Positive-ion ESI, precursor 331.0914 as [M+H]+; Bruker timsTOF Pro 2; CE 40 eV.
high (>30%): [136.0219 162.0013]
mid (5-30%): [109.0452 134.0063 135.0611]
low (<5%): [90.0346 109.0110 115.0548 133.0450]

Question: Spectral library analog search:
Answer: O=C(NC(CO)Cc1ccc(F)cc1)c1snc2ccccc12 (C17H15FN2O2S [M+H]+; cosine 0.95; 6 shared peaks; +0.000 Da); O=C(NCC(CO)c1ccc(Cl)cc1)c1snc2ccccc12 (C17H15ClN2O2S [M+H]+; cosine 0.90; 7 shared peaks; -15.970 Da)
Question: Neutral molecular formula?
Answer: C17H15FN2O2S
Question: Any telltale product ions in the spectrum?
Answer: 109.0452 = fluorobenzyl
Question: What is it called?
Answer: N-[1-(3-fluorophenyl)-3-hydroxypropan-2-yl]-2,1-benzothiazole-3-carboxamide
Question: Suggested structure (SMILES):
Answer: c1ccc2nsc(C(=O)NC(CO)Cc3cccc(F)c3)c2c1
